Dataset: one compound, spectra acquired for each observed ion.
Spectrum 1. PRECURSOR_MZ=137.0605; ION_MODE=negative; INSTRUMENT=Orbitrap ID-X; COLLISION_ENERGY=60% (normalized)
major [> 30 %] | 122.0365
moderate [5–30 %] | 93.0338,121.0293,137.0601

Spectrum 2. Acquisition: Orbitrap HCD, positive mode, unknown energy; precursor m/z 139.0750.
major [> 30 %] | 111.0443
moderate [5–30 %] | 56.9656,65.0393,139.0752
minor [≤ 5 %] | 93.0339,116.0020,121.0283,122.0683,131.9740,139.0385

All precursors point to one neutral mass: 138.0678 from 137.0605 as [M-H]-, 138.0677 from 139.0750 as [M+H]+.
Determine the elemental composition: C8H10O2. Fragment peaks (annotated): from the [M-H]- precursor, 122.0365 C7H6O2-, 121.0293 C7H5O2-, 93.0338 C6H5O-. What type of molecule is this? Benzenoids > Phenols. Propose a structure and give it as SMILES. CCc1ccc(O)c(O)c1. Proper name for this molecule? 4-Ethylcatechol.
